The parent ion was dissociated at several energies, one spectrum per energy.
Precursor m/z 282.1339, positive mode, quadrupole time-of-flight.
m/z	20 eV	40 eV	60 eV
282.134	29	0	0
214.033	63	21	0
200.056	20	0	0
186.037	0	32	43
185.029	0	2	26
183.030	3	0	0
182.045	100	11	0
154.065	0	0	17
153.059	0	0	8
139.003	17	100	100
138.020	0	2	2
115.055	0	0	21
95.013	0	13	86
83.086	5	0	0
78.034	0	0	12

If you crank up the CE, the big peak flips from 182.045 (C8H8NO4+) to 139.003 (C6H3O4+).
Note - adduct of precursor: [M+H]+. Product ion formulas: 200.056 C8H10NO5+; 182.045 C8H8NO4+; 139.003 C6H3O4+; 95.013 C5H3O2+; 78.034 C5H4N+. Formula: C14H19NO5. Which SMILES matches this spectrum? CC(C)CC1COCCN1C(=O)c1ccc(C(=O)O)o1. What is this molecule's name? 5-[3-(2-methylpropyl)morpholine-4-carbonyl]furan-2-carboxylic acid.
